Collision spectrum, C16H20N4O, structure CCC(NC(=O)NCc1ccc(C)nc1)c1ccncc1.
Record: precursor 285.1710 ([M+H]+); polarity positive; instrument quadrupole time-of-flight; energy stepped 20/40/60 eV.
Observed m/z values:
strong (>30%): 285.171 149.072
medium (5-30%): 163.087 134.048 106.066 79.043 106.053 123.093 80.050 137.108
weak (<5%): 135.092 93.058
Collision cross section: 162.8
